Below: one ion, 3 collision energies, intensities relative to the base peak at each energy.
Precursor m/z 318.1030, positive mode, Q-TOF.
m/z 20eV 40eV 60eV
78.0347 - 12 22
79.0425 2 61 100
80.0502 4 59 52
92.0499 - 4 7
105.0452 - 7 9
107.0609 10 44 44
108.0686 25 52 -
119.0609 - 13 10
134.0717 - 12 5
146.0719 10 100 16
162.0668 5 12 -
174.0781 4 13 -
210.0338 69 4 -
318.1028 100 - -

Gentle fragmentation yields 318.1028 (C14H16N5O2S+) as the main ion, while stronger fragmentation makes 79.0425 (C5H5N+) the main ion.
1. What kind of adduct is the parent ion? [M+H]+
2. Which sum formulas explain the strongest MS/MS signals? 210.0338 C8H8N3O2S+; 146.0719 C8H8N3+; 134.0717 C7H8N3+; 108.0686 C6H8N2+; 107.0609 C6H7N2+; 80.0502 C5H6N+; 79.0425 C5H5N+; 78.0347 C5H4N+
3. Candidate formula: C14H15N5O2S
4. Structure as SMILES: Cc1nn(C)c2ncc(S(=O)(=O)N(C)c3ccccn3)cc12
5. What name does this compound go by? N,1,3-trimethyl-N-(pyridin-2-yl)-1H-pyrazolo[3,4-b]pyridine-5-sulfonamide
